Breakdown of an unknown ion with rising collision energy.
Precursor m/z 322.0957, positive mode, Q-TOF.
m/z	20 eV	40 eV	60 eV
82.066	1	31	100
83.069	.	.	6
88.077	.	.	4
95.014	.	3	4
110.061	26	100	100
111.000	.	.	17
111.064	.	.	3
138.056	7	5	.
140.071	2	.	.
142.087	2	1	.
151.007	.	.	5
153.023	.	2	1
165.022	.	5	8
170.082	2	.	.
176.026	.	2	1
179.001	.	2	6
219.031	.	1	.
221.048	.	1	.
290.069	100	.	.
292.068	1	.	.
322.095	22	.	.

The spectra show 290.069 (C14H13ClN3O2+) as the strongest signal at low energy, with 110.061 (C6H8NO+) taking its place at high energy.
1. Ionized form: [M+H]+
2. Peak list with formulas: 290.069 C14H13ClN3O2+, 111.000 C6H4Cl+, 110.061 C6H8NO+, 82.066 C5H8N+
3. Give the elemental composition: C15H16ClN3O3
4. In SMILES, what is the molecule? COCCN1CC(c2nc(-c3ccccc3Cl)no2)CC1=O
